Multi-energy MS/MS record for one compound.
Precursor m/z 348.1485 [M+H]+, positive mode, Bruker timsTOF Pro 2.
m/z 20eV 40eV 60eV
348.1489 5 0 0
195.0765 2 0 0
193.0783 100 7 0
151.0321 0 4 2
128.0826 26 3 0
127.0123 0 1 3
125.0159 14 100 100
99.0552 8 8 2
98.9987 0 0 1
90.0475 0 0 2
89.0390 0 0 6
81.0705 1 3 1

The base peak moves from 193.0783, C12H14Cl+, at the lowest energy to 125.0159, C7H6Cl+, at the highest.
FORMULA: C18H22ClN3O2
SMILES: CCc1nnc(CNC(=O)C2(c3ccc(Cl)cc3)CCCCC2)o1
NAME: 1-(4-chlorophenyl)-N-[(5-ethyl-1,3,4-oxadiazol-2-yl)methyl]cyclohexane-1-carboxamide
